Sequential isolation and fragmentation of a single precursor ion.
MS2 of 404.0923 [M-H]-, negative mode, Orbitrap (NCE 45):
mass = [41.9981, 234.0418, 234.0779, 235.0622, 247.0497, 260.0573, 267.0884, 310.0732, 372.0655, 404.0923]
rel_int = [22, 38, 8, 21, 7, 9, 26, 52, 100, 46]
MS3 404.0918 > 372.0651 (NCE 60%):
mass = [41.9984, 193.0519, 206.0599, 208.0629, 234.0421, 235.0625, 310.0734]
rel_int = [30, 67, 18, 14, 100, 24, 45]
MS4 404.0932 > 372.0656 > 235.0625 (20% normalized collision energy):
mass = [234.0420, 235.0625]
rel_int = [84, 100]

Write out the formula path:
C21H15ClN5O2- -(CH4O)-> C20H11ClN5O- -(C7H4ClN)-> C13H7N4O-
formula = C21H16ClN5O2
smiles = COCCn1c(NC(=O)c2ccccc2Cl)c(C#N)c2nc3ccccc3nc21
